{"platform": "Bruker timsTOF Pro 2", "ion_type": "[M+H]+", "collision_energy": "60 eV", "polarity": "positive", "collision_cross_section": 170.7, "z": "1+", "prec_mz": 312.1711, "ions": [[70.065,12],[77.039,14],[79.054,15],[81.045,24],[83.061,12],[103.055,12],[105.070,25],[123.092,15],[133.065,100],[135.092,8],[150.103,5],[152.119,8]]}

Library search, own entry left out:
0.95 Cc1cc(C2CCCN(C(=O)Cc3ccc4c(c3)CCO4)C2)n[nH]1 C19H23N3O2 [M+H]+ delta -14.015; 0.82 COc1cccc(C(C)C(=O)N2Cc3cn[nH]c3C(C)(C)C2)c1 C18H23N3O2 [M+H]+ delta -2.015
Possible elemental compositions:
C18H21N3O2 (+1.4 ppm), C13H22ClN7 (+4.2 ppm), C11H18FN9O (+6.4 ppm); 25 CHNOPSFCl formulas within 10 ppm
Top-ranked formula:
C18H21N3O2
What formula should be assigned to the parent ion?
C18H22N3O2+
Key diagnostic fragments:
77.039 = phenyl
Which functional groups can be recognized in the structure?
amide; benzene ring; piperidine; pyrazole
What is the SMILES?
O=C(Cc1ccc2c(c1)CCO2)N1CCCC(c2ccn[nH]2)C1
